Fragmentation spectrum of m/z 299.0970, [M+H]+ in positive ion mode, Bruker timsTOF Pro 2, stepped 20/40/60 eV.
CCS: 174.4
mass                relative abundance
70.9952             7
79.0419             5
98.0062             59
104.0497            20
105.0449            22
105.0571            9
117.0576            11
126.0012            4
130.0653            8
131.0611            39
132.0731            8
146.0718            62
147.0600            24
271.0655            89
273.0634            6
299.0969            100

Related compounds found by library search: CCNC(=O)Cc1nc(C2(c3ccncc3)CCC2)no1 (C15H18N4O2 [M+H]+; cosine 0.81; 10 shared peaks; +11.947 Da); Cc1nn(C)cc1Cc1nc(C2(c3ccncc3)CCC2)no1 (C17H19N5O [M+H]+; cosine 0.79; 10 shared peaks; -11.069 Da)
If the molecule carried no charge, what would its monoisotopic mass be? 298.0888
Elemental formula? C15H14N4OS
Sum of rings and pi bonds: 11
Best-matching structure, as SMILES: c1cc(C2(c3noc(Cc4cscn4)n3)CCC2)ccn1
